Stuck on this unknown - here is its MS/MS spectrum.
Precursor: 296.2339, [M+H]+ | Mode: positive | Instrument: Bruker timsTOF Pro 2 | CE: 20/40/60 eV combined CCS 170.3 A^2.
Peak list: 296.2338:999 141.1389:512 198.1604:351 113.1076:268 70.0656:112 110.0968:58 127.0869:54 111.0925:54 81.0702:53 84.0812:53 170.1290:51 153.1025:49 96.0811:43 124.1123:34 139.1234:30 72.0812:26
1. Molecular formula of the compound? C16H29N3O2
2. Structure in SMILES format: CC(C)CCC(=O)NCC(=O)N1CCC(N2CCCC2)C1
3. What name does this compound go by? N-(2-{[1,3'-bipyrrolidin]-1'-yl}-2-oxoethyl)-4-methylpentanamide
